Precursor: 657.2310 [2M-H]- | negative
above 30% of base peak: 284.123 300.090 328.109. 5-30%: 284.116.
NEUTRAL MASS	329.1176
FORMULA	C17H16FN3O3
RDBE	11
INSTRUMENT	Bruker timsTOF Pro 2
COLLISION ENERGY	20 eV
CCS	253.4
